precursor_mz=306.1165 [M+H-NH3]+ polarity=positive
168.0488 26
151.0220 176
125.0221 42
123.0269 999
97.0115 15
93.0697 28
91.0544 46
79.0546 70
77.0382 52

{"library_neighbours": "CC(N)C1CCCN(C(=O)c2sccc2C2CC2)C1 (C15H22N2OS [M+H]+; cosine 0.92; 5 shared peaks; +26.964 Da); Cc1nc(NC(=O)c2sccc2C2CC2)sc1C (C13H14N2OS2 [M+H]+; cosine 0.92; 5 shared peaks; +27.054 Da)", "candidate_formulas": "C14H16F2N6O (+1.3 ppm), C16H22N2O3S (+2.0 ppm), C15H24ClFO4 (+3.3 ppm), C9H22F3N4O3P (-7.4 ppm), C13H18N6O4 (-9.9 ppm); 45 CHNOPSFCl formulas within 10 ppm", "formula": "C16H22N2O3S", "fragments": "151.0220 C8H7OS+; 123.0269 C7H7S+; 91.0544 C7H7+; 79.0546 C6H7+; 77.0382 C6H5+", "groups": "amide, thiophene", "smiles": "O=C(N)CC(NC(=O)c1sccc1C1CC1)C1CCOCC1", "name": "3-[(3-cyclopropylthiophen-2-yl)formamido]-3-(oxan-4-yl)propanamide", "instrument": "Bruker timsTOF Pro 2", "collision_energy": "40 eV", "ccs": "167.1"}
